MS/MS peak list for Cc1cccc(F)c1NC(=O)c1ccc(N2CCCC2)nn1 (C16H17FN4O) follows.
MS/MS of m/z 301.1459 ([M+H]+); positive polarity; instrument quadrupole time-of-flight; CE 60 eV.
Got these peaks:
77.039 (39)
78.034 (20)
79.029 (10)
81.045 (13)
91.055 (10)
95.061 (15)
97.045 (10)
104.050 (32)
108.056 (9)
120.081 (21)
124.056 (100)
133.045 (6)
